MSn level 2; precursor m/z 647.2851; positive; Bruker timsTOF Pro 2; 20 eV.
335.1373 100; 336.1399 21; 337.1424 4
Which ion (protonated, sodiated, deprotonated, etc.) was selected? [2M+Na]+. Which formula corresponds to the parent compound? C18H20N2O3. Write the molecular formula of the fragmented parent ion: C36H40N4NaO6+. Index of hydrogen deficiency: 10.
